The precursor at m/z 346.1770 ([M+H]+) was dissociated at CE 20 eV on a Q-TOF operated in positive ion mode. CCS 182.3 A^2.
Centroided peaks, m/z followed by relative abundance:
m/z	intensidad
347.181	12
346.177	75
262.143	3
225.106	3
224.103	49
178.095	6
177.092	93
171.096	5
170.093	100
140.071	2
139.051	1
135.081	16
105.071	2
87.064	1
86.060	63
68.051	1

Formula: C18H23N3O4
Smiles: c1(OCCC(=O)N2CC(O)CC2c2nc(C)no2)ccc(C)cc1C
Name: 3-(2,4-dimethylphenoxy)-1-[(2R,4R)-4-hydroxy-2-(3-methyl-1,2,4-oxadiazol-5-yl)pyrrolidin-1-yl]propan-1-one
